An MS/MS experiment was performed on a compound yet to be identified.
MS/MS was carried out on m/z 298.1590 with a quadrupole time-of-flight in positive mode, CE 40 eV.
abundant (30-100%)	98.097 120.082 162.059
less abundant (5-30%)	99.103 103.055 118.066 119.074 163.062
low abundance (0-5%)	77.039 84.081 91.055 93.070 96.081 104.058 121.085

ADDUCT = [M+H]+
FORMULA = C14H23N3O2S
GROUPS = primary amine; secondary amine; sulfonamide; benzene ring; piperidine
SMILES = C1CNCCC1CS(=O)(=O)NCC(N)c1ccccc1
